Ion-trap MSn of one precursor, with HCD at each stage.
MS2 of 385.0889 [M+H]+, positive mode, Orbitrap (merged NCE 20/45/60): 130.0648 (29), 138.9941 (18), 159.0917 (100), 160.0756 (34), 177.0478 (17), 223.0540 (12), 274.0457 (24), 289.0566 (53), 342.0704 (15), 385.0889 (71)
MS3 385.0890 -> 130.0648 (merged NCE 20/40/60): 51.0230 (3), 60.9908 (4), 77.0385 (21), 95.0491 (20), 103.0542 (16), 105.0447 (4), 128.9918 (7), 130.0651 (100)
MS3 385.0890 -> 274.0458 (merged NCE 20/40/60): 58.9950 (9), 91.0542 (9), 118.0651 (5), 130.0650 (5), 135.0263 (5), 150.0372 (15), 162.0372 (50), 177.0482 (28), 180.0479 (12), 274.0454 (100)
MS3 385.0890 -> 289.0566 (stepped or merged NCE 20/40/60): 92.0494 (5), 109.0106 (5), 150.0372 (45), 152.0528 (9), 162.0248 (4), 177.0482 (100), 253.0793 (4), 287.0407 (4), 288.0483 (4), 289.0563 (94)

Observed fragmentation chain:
C19H18ClN4OS+ -(C10H10ClN3OS)-> C9H8N+
C19H18ClN4OS+ -(C4H5N3O)-> C15H13ClNS+
{"formula": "C19H17ClN4OS", "name": "(+)-JQ-1-aldehyde", "smiles": "Cc1sc2c(c1C)C(c1ccc(Cl)cc1)=NC(CC=O)c1nnc(C)n1-2"}
